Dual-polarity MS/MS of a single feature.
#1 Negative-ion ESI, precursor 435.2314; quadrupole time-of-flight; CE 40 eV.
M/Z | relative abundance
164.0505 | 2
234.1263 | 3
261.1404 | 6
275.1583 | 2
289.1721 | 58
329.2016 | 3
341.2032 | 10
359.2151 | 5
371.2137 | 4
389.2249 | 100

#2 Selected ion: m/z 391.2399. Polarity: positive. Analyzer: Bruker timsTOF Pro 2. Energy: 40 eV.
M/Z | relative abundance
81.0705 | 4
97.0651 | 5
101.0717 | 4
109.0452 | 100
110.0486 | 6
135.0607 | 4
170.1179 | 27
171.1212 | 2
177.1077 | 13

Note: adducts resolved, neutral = 390.2332 from 435.2314 as [M+HCOO]-, 390.2326 from 391.2399 as [M+H]+.
Which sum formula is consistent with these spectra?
C22H31FN2O3
Which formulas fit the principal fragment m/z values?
from the [M+H]+ precursor, 177.1077 C12H14F+; 170.1179 C9H16NO2+; 135.0607 C9H8F+; 109.0452 C7H6F+; 97.0651 C6H9O+
Compound:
N-[cyclopentyl(4-fluorophenyl)methyl]-2-{1,9-dioxa-4-azaspiro[5.5]undecan-4-yl}acetamide
2D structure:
O=C(CN1CCOC2(CCOCC2)C1)NC(c1ccc(F)cc1)C1CCCC1
